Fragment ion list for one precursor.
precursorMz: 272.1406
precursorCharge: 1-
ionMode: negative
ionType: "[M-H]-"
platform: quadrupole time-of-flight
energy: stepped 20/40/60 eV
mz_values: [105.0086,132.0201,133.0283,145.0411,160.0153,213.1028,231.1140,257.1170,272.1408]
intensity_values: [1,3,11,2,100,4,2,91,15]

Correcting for [M-H]-, the parent compound comes out at 272.1406 + 1.0073 = 273.1479 Da.
Mass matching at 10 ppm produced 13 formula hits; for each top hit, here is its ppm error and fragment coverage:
C7H21ClFN7O -0.5 ppm, 44%
C15H19N3O2 +0.5 ppm, 100%
C8H19N9S -2.0 ppm, 43%
C12H23ClF3N +2.8 ppm, 90%
C10H20ClN7 +3.7 ppm, 49%
The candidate C15H19N3O2 wins on explained fragment intensity; error +0.5 ppm, RDBE 8.
The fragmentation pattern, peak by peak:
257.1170 C14H15N3O2-, loss of a methyl radical (CH3)
160.0153 C7H2N3O2-, loss of C8H16
132.0201 C6H2N3O-, loss of C9H16O
Annotated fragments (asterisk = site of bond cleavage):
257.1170 *c1noc2ncc(NC(=O)CCC3CCCC3)cc12
160.0153 *C(=O)Nc1cnc2onc(*)c2c1
132.0201 *Nc1cnc2onc(*)c2c1
The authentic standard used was 3-cyclopentyl-N-{3-methyl-[1,2]oxazolo[5,4-b]pyridin-5-yl}propanamide, C15H19N3O2, SMILES Cc1noc2ncc(NC(=O)CCC3CCCC3)cc12.
